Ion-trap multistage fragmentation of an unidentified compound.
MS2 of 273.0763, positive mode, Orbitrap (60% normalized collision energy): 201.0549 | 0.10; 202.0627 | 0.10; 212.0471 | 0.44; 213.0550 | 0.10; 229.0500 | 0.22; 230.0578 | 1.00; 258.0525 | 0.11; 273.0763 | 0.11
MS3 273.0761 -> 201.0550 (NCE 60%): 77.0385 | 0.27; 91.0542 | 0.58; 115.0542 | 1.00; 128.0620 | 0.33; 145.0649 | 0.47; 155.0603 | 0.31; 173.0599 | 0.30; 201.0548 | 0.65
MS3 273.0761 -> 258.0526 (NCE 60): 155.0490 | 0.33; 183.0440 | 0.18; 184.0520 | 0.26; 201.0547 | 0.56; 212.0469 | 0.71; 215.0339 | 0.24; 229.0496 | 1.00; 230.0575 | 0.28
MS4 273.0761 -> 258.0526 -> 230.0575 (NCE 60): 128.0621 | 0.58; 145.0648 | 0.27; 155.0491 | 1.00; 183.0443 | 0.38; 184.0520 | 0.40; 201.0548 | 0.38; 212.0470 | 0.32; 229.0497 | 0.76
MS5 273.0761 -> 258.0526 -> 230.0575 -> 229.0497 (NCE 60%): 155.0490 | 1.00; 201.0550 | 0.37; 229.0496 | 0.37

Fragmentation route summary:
C15H13O5+ -(C3H4O2)-> C12H9O3+
C15H13O5+ -(CH3)-> C14H10O5+ -(CO)-> C13H10O4+ -(H)-> C13H9O4+
What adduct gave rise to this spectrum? [M+H]+
Composition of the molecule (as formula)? C15H12O5
What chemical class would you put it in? Benzopyrans / 1-benzopyrans
Biosynthetic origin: Polyketides / Xanthones / Methyl xanthones
Elucidated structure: COc1cc(O)c2c(=O)c3c(C)cc(O)cc3oc2c1
Identity: Griseoxanthone C
Where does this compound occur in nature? Penicillium griseofulvum, Penicillium concentricum, Penicillium canescens
